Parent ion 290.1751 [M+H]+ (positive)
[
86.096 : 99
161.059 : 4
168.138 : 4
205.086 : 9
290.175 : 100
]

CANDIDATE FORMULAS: C17H23NO3 (+0.1 ppm), C7H21F2N7O3 (+1.5 ppm), C10H23N7OS (-2.3 ppm), C12H24ClN5O (+3.1 ppm), C14H24FNO4 (-3.8 ppm); 8 CHNOPSFCl formulas within 5 ppm
FORMULA: C17H23NO3
PRECURSOR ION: C17H24NO3+
RDBE: 7
CLASS: Organoheterocyclic compounds > Benzodioxoles
NP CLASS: Alkaloids / Lysine alkaloids / Piperidine alkaloids
NAME: Tetrahydropiperine
SMILES: C(CCC(=O)N1CCCCC1)Cc1ccc2c(c1)OCO2
REPORTED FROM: Piper tuberculatum, Piper swartzianum, Piper longum
INSTRUMENT: Orbitrap ID-X
COLLISION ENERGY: 20% (normalized)
